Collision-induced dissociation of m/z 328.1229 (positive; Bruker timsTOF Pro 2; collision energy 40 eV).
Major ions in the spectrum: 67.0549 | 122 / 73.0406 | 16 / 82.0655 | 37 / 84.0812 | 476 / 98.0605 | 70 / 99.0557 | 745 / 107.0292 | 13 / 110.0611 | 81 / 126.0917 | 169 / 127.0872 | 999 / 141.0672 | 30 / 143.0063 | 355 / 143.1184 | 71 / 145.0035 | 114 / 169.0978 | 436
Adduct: [M+H]+
Formula: C15H19ClFN3O2
Smiles: CC(=O)NC1CCN(C(=O)NCc2ccc(F)c(Cl)c2)CC1
